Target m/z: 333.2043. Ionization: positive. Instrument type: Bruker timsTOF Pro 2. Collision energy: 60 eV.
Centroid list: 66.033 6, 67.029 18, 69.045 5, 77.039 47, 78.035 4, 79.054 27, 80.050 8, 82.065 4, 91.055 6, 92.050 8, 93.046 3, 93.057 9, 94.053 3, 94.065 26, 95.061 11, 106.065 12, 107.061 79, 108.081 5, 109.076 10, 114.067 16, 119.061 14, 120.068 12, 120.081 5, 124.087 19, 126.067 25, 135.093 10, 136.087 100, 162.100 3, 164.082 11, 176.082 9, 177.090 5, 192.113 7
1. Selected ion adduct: [M+H]+
2. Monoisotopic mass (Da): 332.1961
3. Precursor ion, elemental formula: C16H25N6O2+
4. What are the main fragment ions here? 136.087 C7H10N3+; 126.067 C5H8N3O+; 124.087 C6H10N3+; 114.067 C4H8N3O+; 107.061 C6H7N2+; 94.065 C6H8N+; 79.054 C6H7+; 77.039 C6H5+
5. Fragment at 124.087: C6H10N3+
6. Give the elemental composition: C16H24N6O2
7. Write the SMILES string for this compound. Cc1cc(C)nc(NCC2CC(c3nn(C)c(=O)n3C)CC2O)n1
